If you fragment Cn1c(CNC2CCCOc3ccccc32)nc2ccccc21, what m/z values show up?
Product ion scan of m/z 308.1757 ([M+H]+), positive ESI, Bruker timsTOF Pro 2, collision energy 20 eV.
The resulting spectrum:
high (> 30 %): 147.0812 [C10H11O+] / 162.1034 [C9H12N3+]
mid (5–30 %): 145.0766 [C9H9N2+] / 308.1764 [C19H22N3O+]
low (≤ 5 %): 91.0547 [C7H7+] / 119.0861 [C9H11+]
